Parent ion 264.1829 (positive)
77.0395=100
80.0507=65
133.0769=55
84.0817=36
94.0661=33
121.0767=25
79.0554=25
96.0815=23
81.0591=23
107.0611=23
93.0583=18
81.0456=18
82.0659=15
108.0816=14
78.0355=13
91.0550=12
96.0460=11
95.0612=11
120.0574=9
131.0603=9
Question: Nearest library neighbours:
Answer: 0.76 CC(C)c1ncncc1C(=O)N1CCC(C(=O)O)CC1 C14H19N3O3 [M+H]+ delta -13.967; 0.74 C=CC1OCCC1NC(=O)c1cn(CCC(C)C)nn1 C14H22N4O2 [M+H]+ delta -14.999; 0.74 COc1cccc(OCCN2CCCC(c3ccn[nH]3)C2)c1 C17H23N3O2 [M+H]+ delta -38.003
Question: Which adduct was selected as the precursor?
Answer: [M+H]+
Question: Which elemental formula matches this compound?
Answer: C13H21N5O
Question: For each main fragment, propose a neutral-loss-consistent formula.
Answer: 84.0817 C5H10N+, 80.0507 C5H6N+, 77.0395 C6H5+
Question: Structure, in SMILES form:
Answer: CCc1c(C(=O)N2CC3CCC3(N)C2)nnn1CC
Question: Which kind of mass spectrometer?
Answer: Bruker timsTOF Pro 2
Question: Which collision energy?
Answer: 60 eV
